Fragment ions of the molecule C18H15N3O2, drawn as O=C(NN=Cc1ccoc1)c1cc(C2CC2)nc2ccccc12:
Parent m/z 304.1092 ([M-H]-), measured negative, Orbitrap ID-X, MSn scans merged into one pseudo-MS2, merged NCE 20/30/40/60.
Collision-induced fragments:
#mz,Abund,ion
304.1091,40,C18H14N3O2-
277.0980,17,C17H13N2O2-
276.1141,71,C17H14N3O-
249.1030,100,
194.0973,10,
168.0816,20,C12H10N-
108.0328,20,C5H4N2O-
79.0300,19,C4H3N2-
